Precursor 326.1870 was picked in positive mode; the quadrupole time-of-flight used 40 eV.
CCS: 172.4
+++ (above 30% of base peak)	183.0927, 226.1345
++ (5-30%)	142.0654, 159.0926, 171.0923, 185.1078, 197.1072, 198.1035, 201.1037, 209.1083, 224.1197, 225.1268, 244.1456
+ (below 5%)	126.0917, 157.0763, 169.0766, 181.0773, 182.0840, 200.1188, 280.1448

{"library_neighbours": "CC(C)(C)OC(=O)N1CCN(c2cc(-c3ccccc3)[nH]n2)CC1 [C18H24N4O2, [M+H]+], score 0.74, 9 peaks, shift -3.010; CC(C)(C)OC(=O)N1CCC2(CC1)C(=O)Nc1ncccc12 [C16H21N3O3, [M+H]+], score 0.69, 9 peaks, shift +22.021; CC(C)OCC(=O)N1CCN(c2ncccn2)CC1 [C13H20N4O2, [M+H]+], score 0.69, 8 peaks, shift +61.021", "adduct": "[M+H]+", "neutral_mass": "325.1790", "formula": "C19H23N3O2", "name": "[2-(4-cyclobutanecarbonylpiperazin-1-yl)quinolin-3-yl]methanol", "smiles": "O=C(C1CCC1)N1CCN(c2nc3ccccc3cc2CO)CC1"}
